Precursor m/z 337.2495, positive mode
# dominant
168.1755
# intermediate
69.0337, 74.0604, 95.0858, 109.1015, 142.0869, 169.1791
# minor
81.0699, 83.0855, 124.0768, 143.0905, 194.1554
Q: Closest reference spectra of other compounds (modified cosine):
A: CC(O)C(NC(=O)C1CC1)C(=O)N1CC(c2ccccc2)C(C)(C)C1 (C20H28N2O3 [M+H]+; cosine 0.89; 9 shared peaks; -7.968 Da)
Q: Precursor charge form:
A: [M+H]+
Q: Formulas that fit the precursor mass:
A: C18H37ClO3 (-2.7 ppm), C19H32N2O3 (+2.8 ppm), C24H32O (-9.2 ppm); 15 CHNOPSFCl formulas within 10 ppm
Q: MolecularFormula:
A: C19H32N2O3
Q: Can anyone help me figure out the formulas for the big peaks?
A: 168.1755 C11H22N+, 142.0869 C7H12NO2+, 109.1015 C8H13+, 95.0858 C7H11+, 69.0337 C4H5O+
Q: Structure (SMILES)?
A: CC(O)C(NC(=O)C1CC1)C(=O)N1CCCC2(CCCCCC2)C1
Q: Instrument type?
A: Bruker timsTOF Pro 2
Q: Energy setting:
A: 40 eV
Q: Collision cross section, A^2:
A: 183.7
